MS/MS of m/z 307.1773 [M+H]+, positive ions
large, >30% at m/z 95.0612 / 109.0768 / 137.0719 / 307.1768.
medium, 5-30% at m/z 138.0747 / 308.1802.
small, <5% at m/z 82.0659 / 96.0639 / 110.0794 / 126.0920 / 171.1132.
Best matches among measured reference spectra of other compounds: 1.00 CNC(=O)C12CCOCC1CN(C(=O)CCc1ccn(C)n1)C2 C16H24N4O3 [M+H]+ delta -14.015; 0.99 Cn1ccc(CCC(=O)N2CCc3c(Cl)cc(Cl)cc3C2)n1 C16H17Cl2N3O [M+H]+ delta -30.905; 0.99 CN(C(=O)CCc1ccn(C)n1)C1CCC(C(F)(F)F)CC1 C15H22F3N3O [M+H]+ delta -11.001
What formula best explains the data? C15H22N4O3
Q: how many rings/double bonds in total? 7
Functional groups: amide, pyrrolidine, pyrazole
Structure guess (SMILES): Cn1ccc(CCC(=O)N2CC3COCCC3(C(N)=O)C2)n1
Q: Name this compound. (3aR,7aR)-2-[3-(1-methyl-1H-pyrazol-3-yl)propanoyl]-octahydropyrano[3,4-c]pyrrole-7a-carboxamide
Instrument: Bruker timsTOF Pro 2
Energy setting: stepped 20/40/60 eV
Collision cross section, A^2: 172.0
